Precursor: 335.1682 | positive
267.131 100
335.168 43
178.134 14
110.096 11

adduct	[M+H]+
neutral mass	334.1605
formula	C17H20F2N4O
smiles	N1(C(C)C(=O)Nc2ccc(F)c(F)c2)CCCC(n2cccn2)C1
instrument	Orbitrap ID-X
collision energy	20% (normalized)
